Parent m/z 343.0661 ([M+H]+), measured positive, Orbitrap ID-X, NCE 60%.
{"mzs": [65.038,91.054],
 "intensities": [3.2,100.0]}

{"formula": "C18H15ClN2OS", "smiles": "n1cc(SCc2ccccc2)c(Cl)c(=O)n1-c1ccc(C)cc1", "name": "5-(benzylsulfanyl)-4-chloro-2-(4-methylphenyl)-3(2H)-pyridazinone"}
